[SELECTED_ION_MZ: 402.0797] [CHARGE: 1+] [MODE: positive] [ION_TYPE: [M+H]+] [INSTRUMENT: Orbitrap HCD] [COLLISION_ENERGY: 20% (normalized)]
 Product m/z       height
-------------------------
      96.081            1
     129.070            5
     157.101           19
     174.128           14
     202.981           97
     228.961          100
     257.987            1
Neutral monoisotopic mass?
401.0739
Formula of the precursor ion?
C19H21BrN3O2+
Key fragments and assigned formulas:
228.961 C7H6BrN2O2+; 202.981 C6H8BrN2O+; 174.128 C12H16N+; 157.101 C12H13+; 129.070 C10H9+
What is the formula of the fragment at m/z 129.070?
C10H9+
Identify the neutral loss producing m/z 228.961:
C12H15N
Molecular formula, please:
C19H20BrN3O2
RDBE:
11
What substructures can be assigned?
urea, benzene ring, pyridine, aryl bromide
2D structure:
O=C(Nc1cc(Br)cn(C)c1=O)N1CC2(CCC2)C1c1ccccc1
